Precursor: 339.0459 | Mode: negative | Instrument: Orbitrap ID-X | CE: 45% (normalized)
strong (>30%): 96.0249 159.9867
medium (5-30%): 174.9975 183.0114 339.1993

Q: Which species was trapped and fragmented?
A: [M-H]-
Q: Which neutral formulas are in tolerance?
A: C12H7F3N6O3 (0.0 ppm), C14H13FN2O5S (+0.8 ppm), C22H9FO3 (-1.2 ppm), C15H6F2N6O2 (+3.4 ppm); 61 CHNOPSFCl formulas within 5 ppm
Q: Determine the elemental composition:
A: C14H13FN2O5S
Q: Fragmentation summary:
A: 183.0114 C8H7O3S-, 159.9867 C8H2NOS-, 96.0249 C5H3FN-
Q: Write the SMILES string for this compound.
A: O=C(O)C(Cc1ccc(O)cc1)NS(=O)(=O)c1cncc(F)c1
